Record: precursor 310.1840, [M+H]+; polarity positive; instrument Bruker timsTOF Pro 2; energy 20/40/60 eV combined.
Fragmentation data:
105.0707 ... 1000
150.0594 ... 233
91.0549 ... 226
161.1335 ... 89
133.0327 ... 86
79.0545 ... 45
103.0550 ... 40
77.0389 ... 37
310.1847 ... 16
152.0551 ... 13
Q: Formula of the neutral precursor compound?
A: C17H27NO2S
Q: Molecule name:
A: 3-{[(3,3-dimethyl-1-phenylbutyl)amino]methyl}-1lambda6-thiolane-1,1-dione
Q: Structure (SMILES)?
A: CC(C)(C)CC(NCC1CCS(=O)(=O)C1)c1ccccc1
